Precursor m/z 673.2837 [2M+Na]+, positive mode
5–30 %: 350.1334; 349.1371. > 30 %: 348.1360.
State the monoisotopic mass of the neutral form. 325.1460. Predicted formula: C15H23N3O3S. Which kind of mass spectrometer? Bruker timsTOF Pro 2. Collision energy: 20/40/60 eV combined. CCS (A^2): 253.4.
